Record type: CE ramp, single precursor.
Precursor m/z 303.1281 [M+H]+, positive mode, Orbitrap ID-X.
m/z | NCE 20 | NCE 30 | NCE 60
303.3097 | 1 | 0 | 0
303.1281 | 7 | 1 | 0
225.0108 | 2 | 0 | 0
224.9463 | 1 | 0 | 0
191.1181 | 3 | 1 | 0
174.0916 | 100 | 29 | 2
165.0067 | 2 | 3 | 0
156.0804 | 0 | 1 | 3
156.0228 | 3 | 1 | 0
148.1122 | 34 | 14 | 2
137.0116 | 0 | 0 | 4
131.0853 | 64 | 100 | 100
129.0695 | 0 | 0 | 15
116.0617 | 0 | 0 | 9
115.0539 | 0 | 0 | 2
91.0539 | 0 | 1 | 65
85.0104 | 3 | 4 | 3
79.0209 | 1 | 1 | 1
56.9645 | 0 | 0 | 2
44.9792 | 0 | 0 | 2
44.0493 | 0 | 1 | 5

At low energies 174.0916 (C11H12NO+) dominates the spectrum; 131.0853 (C10H11+) does so at high energies.
Fragments	174.0916 C11H12NO+; 148.1122 C10H14N+; 131.0853 C10H11+; 129.0695 C10H9+; 91.0539 C7H7+
Formula	C15H18N4OS
Smiles	CC(NC(=O)N1Cc2ccccc2CC1C)c1csnn1
